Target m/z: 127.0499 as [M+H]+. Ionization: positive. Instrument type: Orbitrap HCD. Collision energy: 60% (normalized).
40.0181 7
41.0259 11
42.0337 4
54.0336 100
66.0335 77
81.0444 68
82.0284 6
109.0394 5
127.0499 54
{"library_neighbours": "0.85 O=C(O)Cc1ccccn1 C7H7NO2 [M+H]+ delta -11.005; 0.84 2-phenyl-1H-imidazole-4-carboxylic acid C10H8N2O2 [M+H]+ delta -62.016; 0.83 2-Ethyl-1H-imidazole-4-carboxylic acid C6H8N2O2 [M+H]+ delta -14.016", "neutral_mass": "126.0429", "formula": "C5H6N2O2", "precursor_ion": "C5H7N2O2+", "fragments": "109.0394 C5H5N2O+; 81.0444 C4H5N2+; 66.0335 C4H4N+", "neutral_losses": "H2O (water) to 109.0394, CH2O2 (formic acid (or H2O + CO)) to 81.0444", "class": "Organoheterocyclic compounds / Azoles", "name": "2-Methyl-1H-imidazole-4-carboxylic acid", "smiles": "Cc1ncc(C(=O)O)[nH]1", "reported_from": "Pelomonas puraquae"}
